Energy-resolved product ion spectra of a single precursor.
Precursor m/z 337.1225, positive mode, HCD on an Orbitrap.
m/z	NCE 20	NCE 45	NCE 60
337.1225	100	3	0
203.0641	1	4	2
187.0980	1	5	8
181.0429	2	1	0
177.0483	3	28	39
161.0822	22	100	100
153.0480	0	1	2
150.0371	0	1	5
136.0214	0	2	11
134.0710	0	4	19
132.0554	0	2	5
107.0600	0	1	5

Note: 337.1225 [C17H17N6S+] is the top peak at low CE, replaced by 161.0822 [C8H9N4+] once the energy is high.
{"adduct": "[M+H]+", "fragments": "177.0483 C9H9N2S+; 161.0822 C8H9N4+; 136.0214 C7H6NS+", "formula": "C17H16N6S", "smiles": "c1ccc2c(N3CCN(c4nccn5nccc45)CC3)nsc2c1"}
